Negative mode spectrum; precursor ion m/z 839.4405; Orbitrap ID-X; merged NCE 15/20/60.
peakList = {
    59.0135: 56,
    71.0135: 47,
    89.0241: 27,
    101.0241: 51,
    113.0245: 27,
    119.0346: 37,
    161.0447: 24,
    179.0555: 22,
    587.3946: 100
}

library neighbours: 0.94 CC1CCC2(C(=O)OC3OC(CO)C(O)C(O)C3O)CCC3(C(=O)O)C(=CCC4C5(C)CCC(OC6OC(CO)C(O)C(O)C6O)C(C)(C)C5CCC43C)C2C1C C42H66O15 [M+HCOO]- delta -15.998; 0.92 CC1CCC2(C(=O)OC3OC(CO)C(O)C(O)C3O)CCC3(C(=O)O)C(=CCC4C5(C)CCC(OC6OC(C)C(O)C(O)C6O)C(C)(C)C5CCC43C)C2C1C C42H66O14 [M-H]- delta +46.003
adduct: [M+HCOO]-
neutral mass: 794.4453
formula: C42H66O14
class: Prenol lipids / Terpene glycosides
smiles: CC1OC(OC2CCC3(C)C(CCC4(C)C3CC=C3C5CC(C)(C)CCC5(C(=O)OC5OC(CO)C(O)C(O)C5O)CCC34C(=O)O)C2(C)C)C(O)C(O)C1O
main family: Rubiaceae
